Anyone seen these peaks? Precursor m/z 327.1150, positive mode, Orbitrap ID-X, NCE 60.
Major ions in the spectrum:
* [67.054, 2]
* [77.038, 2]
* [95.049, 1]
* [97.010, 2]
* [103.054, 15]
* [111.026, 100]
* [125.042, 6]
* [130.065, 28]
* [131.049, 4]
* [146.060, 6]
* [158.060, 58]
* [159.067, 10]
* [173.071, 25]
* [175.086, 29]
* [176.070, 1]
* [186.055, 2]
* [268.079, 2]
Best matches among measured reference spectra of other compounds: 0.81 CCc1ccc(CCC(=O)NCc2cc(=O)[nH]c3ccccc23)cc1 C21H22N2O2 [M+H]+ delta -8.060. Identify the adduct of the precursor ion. [M+H]+. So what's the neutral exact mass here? 326.1089. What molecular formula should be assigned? C18H18N2O2S. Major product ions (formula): 175.086 C10H11N2O+, 173.071 C10H9N2O+, 159.067 C10H9NO+, 158.060 C10H8NO+, 146.060 C9H8NO+, 130.065 C9H8N+, 125.042 C7H9S+, 111.026 C6H7S+. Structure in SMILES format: Cc1ccsc1CCC(=O)NCc1cncc(-c2ccoc2)c1.
